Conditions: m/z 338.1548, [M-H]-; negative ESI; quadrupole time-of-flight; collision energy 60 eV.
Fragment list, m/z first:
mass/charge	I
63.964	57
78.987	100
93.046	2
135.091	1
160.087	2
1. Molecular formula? C16H25N3O3S
2. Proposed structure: CC(C)Nc1ccc(C(=O)NC2CCCCC2S(C)(=O)=O)cn1
